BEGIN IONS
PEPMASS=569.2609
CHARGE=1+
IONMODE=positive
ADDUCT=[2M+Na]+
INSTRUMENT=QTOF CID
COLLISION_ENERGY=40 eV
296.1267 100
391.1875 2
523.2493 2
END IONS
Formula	C16H19NO3
Precursor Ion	C32H38N2NaO6+
